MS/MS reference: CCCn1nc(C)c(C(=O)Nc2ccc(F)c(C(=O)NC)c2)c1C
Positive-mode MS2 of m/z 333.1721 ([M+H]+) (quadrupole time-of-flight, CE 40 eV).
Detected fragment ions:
(97.0764, 10) <C5H9N2+>, (123.0556, 79) <C6H7N2O+>, (139.1233, 5) <C8H15N2+>, (163.0868, 3) <C9H11N2O+>, (164.0147, 10) <C8H3FNO2+>, (165.1026, 100) <C9H13N2O+>, (260.0833, 6) <C13H11FN3O2+>, (302.1300, 10) <C16H17FN3O2+>
